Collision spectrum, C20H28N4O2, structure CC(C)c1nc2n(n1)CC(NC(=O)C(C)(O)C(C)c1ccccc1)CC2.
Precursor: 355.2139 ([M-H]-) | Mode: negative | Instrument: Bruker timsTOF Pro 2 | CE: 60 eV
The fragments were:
{"mzs": [249.134,232.132,231.123,215.096,205.109,179.130,164.118,163.099,162.103,149.094,147.079,136.087,124.087,123.079,109.064,108.056,108.046,93.058,86.025], "intensities": [0.070,0.059,0.238,0.073,0.093,0.399,0.077,0.133,0.567,0.058,0.095,0.403,1.000,0.634,0.121,0.219,0.349,0.071,0.124]}
CCS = 196.9
